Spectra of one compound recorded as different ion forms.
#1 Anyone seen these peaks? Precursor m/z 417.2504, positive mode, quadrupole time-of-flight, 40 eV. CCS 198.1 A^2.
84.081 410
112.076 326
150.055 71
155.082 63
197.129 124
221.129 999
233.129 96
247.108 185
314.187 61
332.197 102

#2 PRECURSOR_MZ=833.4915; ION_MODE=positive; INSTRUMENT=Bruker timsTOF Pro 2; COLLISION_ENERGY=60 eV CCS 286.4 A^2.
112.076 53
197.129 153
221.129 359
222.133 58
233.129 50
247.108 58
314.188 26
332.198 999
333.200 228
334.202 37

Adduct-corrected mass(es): 416.2431 from 417.2504 as [M+H]+; 416.2421 from 833.4915 as [2M+H]+.
{"formula": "C22H32N4O4", "fragments": "from the [2M+H]+ precursor, 332.198 C18H26N3O3+, 247.108 C13H15N2O3+, 221.129 C12H17N2O2+, 197.129 C10H17N2O2+, 112.076 C6H10NO+", "smiles": "CC(C)NC(=O)N1CCCC(C(=O)Nc2cccc(OCC(=O)N3CCCC3)c2)C1"}
